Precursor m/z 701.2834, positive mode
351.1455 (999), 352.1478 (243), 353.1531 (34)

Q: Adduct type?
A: [2M+H]+
Q: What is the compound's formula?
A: C19H18N4O3
Q: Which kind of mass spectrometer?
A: Bruker timsTOF Pro 2
Q: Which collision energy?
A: 20 eV
Q: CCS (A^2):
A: 250.8
